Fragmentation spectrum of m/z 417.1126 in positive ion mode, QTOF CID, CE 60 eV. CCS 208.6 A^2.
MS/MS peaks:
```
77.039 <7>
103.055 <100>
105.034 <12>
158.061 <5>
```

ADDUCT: [M+H]+
CANDIDATE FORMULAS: C19H18FN4O4P (+0.8 ppm), C15H23F2O9P (+1.3 ppm), C20H26ClFO2S2 (+1.6 ppm), C20H20N2O6S (+2.7 ppm); 245 CHNOPSFCl formulas within 10 ppm
FORMULA: C20H20N2O6S
FRAGMENTS: 158.061 C10H8NO+, 105.034 C7H5O+, 77.039 C6H5+
DIAGNOSTIC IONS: 105.034 = benzoyl; 77.039 = phenyl
RDBE: 12
GROUPS: ester, methoxy, sulfonamide, benzene ring
NAME: (5-phenyl-1,3-oxazol-2-yl)methyl 3-(dimethylsulfamoyl)-4-methoxybenzoate
SMILES: CN(C)S(=O)(=O)c1cc(C(=O)OCc2ncc(-c3ccccc3)o2)ccc1OC
